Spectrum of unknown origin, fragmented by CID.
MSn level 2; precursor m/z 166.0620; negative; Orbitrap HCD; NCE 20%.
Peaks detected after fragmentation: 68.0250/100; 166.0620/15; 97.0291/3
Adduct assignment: [M-H]-. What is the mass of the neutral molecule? 167.0695. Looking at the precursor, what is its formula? C7H8N3O2-. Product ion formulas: 68.0250 C2H2N3-. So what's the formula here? C7H9N3O2. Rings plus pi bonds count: 5. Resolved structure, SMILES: O=C(O)C1CC(n2ccnn2)C1.
